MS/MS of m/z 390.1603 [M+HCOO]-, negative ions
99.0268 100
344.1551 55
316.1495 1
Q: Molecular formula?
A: C17H23N5OS
Q: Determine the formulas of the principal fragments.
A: 344.1551 C17H22N5OS-
Q: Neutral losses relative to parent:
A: CH2O2 (formic acid from the adduct) to 344.1551
Q: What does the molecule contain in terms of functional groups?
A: amide, pyridine, piperidine
Q: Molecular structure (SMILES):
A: CCCc1nnsc1C(=O)NCC1CCN(c2ccncc2)CC1
Q: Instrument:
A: Orbitrap ID-X
Q: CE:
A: 15% (normalized)
